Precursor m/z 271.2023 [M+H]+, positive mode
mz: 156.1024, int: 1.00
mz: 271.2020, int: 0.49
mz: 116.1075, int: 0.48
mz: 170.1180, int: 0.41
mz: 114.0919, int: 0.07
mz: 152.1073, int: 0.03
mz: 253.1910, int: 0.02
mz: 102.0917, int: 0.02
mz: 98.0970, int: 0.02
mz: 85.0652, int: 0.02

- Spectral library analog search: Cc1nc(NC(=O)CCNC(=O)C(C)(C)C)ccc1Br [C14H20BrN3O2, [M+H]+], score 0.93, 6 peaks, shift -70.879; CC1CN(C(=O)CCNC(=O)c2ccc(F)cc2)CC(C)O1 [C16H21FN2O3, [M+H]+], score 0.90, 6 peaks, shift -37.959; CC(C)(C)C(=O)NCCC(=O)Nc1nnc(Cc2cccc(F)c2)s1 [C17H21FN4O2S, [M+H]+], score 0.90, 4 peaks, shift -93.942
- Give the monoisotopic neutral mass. 270.1943
- Formula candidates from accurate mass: C14H26N2O3 (+2.5 ppm), C12H23FN6 (-6.7 ppm), C14H26F4 (-7.6 ppm), C7H23FN8O2 (+8.2 ppm)
- Which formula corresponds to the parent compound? C14H26N2O3
- Fragment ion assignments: 170.1180 C9H16NO2+; 156.1024 C8H14NO2+; 152.1073 C9H14NO+; 116.1075 C6H14NO+; 114.0919 C6H12NO+
- Structure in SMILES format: CC1(C)CN(C(=O)CCNC(=O)C(C)(C)C)CCO1
- Name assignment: N-[3-(2,2-dimethylmorpholin-4-yl)-3-oxopropyl]-2,2-dimethylpropanamide
- Instrument: Bruker timsTOF Pro 2
- Energy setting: stepped 20/40/60 eV
- CCS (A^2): 167.6
